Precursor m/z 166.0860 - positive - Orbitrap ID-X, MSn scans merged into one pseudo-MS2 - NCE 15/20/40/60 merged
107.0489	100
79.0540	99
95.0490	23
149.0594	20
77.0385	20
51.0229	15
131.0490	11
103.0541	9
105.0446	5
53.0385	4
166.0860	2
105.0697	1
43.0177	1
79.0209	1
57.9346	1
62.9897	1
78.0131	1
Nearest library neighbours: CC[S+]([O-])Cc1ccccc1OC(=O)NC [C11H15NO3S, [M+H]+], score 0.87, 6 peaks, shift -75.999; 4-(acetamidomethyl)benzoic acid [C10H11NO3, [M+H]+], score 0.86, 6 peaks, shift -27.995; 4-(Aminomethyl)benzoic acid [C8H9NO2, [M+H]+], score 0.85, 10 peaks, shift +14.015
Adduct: [M+H]+
Possible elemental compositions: C9H11NO2 (-1.5 ppm), C4H12ClN5 (+3.6 ppm)
What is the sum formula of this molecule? C9H11NO2
Which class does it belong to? Carboxylic acids and derivatives
Suggested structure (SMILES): NC(CC(=O)O)c1ccccc1
